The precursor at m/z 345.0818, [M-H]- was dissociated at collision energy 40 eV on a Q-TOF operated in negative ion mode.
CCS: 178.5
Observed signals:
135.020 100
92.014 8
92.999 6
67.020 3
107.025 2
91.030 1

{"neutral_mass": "346.0889", "precursor_ion": "C13H12F3N4O4-", "fragments": "135.020 C6H3N2O2-, 92.014 C5H2NO-", "formula": "C13H13F3N4O4", "rdbe": "8", "groups": "amide; furan; trifluoromethyl", "smiles": "C(=O)(NCc1noc(-c2ccco2)n1)C(C)(C)NC(=O)C(F)(F)F"}
